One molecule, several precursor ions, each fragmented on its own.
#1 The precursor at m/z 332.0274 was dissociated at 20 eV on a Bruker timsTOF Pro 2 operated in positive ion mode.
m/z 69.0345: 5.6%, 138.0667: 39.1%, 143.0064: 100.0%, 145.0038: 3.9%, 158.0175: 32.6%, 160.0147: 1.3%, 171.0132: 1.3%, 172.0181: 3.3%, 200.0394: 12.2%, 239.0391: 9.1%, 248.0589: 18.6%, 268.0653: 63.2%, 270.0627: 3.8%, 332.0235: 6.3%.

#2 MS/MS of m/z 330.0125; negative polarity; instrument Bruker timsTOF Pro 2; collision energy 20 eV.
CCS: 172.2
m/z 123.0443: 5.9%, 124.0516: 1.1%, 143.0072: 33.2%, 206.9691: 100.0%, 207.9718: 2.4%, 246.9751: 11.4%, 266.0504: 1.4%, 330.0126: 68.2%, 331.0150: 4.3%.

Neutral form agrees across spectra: 331.0201 from 332.0274 as [M+H]+, 331.0198 from 330.0125 as [M-H]-.
Formula: C12H11ClFN3O3S. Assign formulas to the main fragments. from the [M+H]+ precursor, 143.0064 C7H5ClF+. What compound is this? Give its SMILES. O=S(=O)(Cc1ccc(F)c(Cl)c1)Nc1noc(C2CC2)n1.
